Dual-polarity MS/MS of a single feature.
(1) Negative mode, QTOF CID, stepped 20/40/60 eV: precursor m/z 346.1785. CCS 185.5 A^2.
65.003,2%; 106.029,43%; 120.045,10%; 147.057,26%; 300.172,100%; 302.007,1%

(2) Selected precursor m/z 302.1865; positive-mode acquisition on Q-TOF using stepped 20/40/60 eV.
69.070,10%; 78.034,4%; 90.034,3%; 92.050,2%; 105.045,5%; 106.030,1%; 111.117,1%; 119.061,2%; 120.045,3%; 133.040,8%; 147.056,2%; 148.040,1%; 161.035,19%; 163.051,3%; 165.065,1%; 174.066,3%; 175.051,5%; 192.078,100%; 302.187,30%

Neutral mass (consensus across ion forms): 301.1803 from 346.1785 as [M+HCOO]-, 301.1792 from 302.1865 as [M+H]+
FORMULA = C17H23N3O2
FRAGMENTS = from the [M+HCOO]- precursor, 300.172 C17H22N3O2-; 147.057 C8H7N2O-
SMILES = Cc1cc(C(=O)NC2CCCCCCC2)c2c(C)noc2n1
